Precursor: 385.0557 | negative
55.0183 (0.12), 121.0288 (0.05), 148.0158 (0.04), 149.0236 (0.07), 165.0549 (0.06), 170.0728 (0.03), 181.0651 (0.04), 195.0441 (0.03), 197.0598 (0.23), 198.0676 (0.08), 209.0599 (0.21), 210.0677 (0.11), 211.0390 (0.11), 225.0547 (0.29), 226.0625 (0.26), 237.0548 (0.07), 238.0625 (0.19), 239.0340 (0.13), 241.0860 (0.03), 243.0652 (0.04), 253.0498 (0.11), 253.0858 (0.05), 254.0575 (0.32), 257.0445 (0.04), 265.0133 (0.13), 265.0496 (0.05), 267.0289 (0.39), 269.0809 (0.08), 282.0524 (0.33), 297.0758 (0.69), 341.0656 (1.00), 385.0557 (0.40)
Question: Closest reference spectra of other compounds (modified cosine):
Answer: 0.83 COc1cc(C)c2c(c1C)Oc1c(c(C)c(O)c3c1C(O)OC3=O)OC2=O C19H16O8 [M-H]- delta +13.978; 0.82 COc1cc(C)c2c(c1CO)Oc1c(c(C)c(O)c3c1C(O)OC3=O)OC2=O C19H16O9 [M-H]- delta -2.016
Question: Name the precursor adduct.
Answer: [M-H]-
Question: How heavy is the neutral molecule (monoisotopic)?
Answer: 386.0638
Question: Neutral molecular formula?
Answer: C19H14O9
Question: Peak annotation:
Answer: 341.0656 C18H13O7-; 297.0758 C17H13O5-; 282.0524 C16H10O5-; 269.0809 C16H13O4-; 267.0289 C15H7O5-; 254.0575 C15H10O4-; 253.0498 C15H9O4-; 238.0625 C15H10O3-
Question: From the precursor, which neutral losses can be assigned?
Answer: CO2 (carbon dioxide) to 341.0656
Question: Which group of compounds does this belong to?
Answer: Organic oxygen compounds / Organooxygen compounds
Question: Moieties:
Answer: lactone; aldehyde; phenol; alcohol; methoxy; benzene ring
Question: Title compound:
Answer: Stictic acid
Question: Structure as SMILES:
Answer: COc1cc(C)c2c(c1C=O)Oc1c(c(C)c(O)c3c1C(O)OC3=O)OC2=O
Question: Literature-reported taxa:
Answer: Lobaria pulmonaria, Stereocaulon alpinum, Ramalina siliquosa and others
Question: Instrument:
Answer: Orbitrap ID-X
Question: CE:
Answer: stepped or merged NCE 20/30/60
